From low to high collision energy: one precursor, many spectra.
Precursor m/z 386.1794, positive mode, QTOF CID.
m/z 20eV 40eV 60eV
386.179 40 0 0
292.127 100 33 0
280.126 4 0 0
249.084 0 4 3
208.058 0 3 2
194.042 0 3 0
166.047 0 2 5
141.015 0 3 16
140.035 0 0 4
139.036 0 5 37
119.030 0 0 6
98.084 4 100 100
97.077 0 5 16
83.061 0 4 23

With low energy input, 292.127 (C15H16F2N3O+) is the prominent product ion; with high energy input, 98.084 (C5H10N2+) is.
Q: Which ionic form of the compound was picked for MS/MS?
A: [M+H]+
Q: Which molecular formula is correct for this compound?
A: C20H21F2N5O
Q: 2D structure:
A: Fc1ccc(-c2nc(CN3CCN(CCc4cnccn4)CC3)co2)cc1F
